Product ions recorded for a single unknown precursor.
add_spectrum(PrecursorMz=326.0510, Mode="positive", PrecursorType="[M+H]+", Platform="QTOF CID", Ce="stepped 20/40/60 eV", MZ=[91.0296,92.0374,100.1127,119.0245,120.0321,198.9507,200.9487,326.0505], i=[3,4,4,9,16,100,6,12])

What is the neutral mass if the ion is [M+H]+? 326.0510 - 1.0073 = 325.0437 Da.
The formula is C13H16BrN3O2 (+3.5 ppm, RDBE 7).
Sub-formulas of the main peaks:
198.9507 C6H4BrN2O+, loss of C7H13NO
120.0321 C6H4N2O+, loss of C7H13BrNO
119.0245 C6H3N2O+, loss of C7H14BrNO
100.1127 C6H14N+, loss of C7H3BrN2O2
92.0374 C5H4N2+, loss of C8H13BrNO2
Give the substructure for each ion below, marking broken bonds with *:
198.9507 *C(=O)Nc1cncc(Br)c1
120.0321 *C(=O)Nc1cncc(*)c1
119.0245 *C(=O)Nc1cncc(*)c1
100.1127 *N(CC)CC(=C)C
Hence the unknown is C(=C)(C)CN(CC)C(=O)C(=O)Nc1cncc(Br)c1, corresponding to C13H16BrN3O2.
